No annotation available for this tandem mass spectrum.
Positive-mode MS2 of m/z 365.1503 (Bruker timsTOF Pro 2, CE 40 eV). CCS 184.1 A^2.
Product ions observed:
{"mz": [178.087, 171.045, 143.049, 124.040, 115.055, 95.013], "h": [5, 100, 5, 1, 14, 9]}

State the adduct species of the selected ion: [M+H]+
MolecularFormula: C21H20N2O4
Connectivity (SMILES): O=C(NC1CCN(C(=O)c2ccco2)CC1)c1cc2ccccc2cc1O
